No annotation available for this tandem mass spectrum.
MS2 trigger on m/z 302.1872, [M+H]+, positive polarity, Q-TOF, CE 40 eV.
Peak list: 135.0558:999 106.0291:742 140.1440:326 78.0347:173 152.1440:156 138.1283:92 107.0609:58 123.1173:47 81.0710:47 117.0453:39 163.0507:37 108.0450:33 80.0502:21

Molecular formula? C17H23N3O2. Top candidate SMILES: CC1(C)CN(C(=O)CNC(=O)c2cccnc2)C2CCCC21.
